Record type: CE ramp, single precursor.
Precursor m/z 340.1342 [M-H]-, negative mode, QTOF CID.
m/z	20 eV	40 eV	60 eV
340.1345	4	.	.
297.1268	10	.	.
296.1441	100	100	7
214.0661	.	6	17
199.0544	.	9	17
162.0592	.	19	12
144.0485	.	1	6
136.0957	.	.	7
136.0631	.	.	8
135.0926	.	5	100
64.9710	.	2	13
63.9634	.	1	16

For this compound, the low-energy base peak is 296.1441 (C14H22N3O2S-) and the high-energy base peak is 135.0926 (C8H11N2-).
1. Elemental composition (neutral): C15H23N3O4S
2. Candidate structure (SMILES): Cn1nc2c(c1S(=O)(=O)N1CCCCC1CC(=O)O)CCCC2
